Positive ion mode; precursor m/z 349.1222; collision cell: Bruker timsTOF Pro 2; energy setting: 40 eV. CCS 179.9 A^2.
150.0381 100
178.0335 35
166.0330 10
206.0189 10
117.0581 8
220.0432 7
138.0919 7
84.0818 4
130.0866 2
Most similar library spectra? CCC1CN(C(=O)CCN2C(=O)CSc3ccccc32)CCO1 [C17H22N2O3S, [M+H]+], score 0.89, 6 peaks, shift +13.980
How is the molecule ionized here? [M+H]+
Which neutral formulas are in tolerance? C17H20N2O4S (+1.6 ppm), C20H17ClN4 (+2.2 ppm), C16H25ClO4S (-3.7 ppm), C13H20N2O9 (-5.6 ppm), C10H25N2O7PS (+8.4 ppm); 93 CHNOPSFCl formulas within 10 ppm
Molecular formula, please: C17H20N2O4S
Telltale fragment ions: 84.0818 = tetrahydropyridinium (piperidine type)
Deduced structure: O=C(O)C1CCCCN1C(=O)CCN1C(=O)CSc2ccccc21
